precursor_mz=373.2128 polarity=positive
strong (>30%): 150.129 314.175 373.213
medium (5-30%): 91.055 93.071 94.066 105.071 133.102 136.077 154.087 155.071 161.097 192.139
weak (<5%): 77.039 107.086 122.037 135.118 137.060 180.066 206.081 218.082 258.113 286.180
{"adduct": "[M+H]+", "formula": "C21H28N2O4", "precursor_ion": "C21H29N2O4+", "groups": "amide, methoxy, benzene ring", "smiles": "COc1cc(NC(=O)C23CC4CC(CC(NC(C)=O)(C4)C2)C3)cc(OC)c1", "instrument": "Bruker timsTOF Pro 2", "collision_energy": "stepped 20/40/60 eV", "ccs": "197.3"}
